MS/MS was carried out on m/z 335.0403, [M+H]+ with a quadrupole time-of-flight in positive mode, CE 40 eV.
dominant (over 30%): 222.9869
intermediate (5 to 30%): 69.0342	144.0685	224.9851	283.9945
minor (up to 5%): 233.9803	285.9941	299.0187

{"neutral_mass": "334.0317", "neutral_losses": "H4O2 (two waters) to 299.0187", "formula": "C15H15BrN2O2", "rdbe": "9", "groups": "amide, benzene ring, pyridine, aryl bromide", "smiles": "O=C(CC1CCOC1)Nc1ccc(Br)c2cccnc12", "name": "N-(5-bromoquinolin-8-yl)-2-(oxolan-3-yl)acetamide"}
